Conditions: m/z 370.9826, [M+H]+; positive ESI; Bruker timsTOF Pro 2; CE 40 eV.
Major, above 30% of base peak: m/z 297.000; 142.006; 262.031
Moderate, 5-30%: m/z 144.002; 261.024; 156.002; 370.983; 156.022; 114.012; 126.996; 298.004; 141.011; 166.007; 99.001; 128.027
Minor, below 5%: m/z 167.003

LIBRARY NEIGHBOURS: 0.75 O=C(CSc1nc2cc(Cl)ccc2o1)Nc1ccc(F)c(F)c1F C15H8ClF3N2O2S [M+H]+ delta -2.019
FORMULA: C15H9Cl2FN2O2S
PRECURSOR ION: C15H10Cl2FN2O2S+
FRAGMENTS: 156.002 C7H4ClFN+
SMILES: O=C(CSc1nc2cc(Cl)ccc2o1)Nc1ccc(F)cc1Cl
NAME: 2-[(5-chloro-1,3-benzoxazol-2-yl)sulfanyl]-N-(2-chloro-4-fluorophenyl)acetamide
